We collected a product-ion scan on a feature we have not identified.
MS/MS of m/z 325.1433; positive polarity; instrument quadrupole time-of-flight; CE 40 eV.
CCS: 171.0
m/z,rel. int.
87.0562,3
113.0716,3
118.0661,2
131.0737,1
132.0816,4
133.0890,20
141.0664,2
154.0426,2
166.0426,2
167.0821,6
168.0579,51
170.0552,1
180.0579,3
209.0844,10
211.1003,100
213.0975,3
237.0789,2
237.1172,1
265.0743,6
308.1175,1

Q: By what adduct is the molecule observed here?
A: [M+H]+
Q: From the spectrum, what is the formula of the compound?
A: C15H21ClN4O2
Q: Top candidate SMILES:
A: Cc1c(Cl)cccc1N1CCN(C(=O)C(C)NC(N)=O)CC1
Q: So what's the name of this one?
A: [(2S)-1-[4-(3-chloro-2-methylphenyl)piperazin-1-yl]-1-oxopropan-2-yl]urea
